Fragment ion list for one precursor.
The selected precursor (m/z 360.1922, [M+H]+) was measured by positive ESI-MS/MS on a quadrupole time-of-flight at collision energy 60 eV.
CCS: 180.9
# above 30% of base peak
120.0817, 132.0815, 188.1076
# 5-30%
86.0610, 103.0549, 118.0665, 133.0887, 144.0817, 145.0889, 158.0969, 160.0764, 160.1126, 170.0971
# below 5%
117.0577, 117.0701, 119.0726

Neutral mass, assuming [M+H]+: 360.1922 - 1.0073 = 359.1849 Da.
How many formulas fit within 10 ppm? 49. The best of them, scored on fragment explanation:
C12H25N9O2S -0.7 ppm, 100%
C19H25N3O4 +1.2 ppm, 100%
C20H21N7 -2.6 ppm, 98%
C17H22FN7O -5.7 ppm, 100%
C19H26ClN5 -7.7 ppm, 98%
Tie-break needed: C19H25N3O4 = C12H25N9O2S on fragment coverage. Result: C19H25N3O4 (+1.2 ppm, RDBE 9).
So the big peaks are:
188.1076 C12H14NO+, loss of C7H12N2O3
170.0971 C12H12N+, loss of C7H14N2O4
158.0969 C11H12N+, loss of C8H14N2O4
144.0817 C10H10N+, loss of C9H16N2O4
133.0887 C9H11N+, loss of C10H15N2O4
132.0815 C9H10N+, loss of C10H16N2O4
120.0817 C8H10N+, loss of C11H16N2O4
Putative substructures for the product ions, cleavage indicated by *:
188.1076 *C(C)c1ccc(N2CCCC2=O)cc1
120.0817 *NC(C)c1ccc(*)cc1
These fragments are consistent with (2R,4R)-1-acetyl-4-hydroxy-N-{1-[4-(2-oxopyrrolidin-1-yl)phenyl]ethyl}pyrrolidine-2-carboxamide, C19H25N3O4 (CC(=O)N1CC(O)CC1C(=O)NC(C)c1ccc(N2CCCC2=O)cc1).
